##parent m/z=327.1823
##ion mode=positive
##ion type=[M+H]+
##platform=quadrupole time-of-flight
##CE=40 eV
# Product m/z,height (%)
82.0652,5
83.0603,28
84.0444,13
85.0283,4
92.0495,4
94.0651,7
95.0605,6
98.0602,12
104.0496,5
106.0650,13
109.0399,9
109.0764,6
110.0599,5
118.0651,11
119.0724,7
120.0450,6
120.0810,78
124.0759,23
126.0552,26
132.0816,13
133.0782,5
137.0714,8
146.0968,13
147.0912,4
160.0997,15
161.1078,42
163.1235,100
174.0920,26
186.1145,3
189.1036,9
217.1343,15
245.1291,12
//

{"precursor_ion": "C18H23N4O2+", "formula": "C18H22N4O2", "smiles": "O=C(CCc1nc(C2CC2)no1)N1CCN(c2ccccc2)CC1", "name": "3-(3-cyclopropyl-1,2,4-oxadiazol-5-yl)-1-(4-phenylpiperazin-1-yl)propan-1-one"}
